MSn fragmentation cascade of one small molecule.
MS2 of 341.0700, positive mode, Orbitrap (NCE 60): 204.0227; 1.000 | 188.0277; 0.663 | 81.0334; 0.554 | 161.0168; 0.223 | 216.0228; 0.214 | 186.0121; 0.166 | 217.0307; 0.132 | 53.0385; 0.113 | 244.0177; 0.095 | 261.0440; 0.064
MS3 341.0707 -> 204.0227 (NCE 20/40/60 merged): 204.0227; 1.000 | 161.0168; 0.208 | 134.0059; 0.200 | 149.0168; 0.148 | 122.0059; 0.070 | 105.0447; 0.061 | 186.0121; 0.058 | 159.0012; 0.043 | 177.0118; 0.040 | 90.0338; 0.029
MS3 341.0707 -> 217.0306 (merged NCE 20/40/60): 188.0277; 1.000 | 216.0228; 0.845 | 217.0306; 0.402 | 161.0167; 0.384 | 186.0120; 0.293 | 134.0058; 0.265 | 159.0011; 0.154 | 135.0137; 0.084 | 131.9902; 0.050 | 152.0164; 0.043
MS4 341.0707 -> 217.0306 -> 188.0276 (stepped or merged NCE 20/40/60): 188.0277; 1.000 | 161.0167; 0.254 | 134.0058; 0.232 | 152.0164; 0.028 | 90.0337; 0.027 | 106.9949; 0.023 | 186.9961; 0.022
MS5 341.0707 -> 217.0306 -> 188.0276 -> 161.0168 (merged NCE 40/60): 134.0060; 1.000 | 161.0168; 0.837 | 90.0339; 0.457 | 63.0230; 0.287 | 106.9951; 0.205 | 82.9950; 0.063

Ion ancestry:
C16H13N4O3S+ -(C7H7NO2)-> C9H6N3OS+
Adduct: [M+H]+
Formula: C16H12N4O3S
Smiles: O=C(Cn1cnc2c(sc3ncccc32)c1=O)NCc1ccco1
